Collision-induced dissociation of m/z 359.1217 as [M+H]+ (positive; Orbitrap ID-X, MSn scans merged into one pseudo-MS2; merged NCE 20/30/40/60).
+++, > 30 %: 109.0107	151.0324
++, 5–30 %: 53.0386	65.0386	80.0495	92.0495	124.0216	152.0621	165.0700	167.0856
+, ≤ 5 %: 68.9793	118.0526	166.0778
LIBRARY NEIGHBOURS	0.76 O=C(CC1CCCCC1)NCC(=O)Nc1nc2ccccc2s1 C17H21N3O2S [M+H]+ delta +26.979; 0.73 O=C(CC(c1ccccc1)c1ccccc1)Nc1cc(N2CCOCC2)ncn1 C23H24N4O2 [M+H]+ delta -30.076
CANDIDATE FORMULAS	C22H18N2OS (+1.2 ppm), C14H19F5N2OS (+1.7 ppm), C14H14N8O4 (+1.7 ppm); 52 CHNOPSFCl formulas within 5 ppm
FORMULA	C22H18N2OS
FRAGMENTS	167.0856 C13H11+, 165.0700 C13H9+, 151.0324 C7H7N2S+
NAME	IGS-1.76
SMILES	O=C(CC(c1ccccc1)c1ccccc1)Nc1nc2ccccc2s1
